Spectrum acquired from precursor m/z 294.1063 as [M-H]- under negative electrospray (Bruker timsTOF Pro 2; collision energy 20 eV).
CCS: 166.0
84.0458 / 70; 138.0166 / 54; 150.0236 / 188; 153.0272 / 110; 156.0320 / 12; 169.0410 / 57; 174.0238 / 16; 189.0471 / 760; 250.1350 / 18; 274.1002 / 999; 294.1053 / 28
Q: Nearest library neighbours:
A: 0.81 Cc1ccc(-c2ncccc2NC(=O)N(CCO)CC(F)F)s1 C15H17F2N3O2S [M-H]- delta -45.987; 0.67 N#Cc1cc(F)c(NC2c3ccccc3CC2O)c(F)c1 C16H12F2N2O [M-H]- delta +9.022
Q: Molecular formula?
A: C14H15F2N3O2
Q: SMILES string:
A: c1(NCC(O)CN2CCCC2=O)c(F)cc(C#N)cc1F
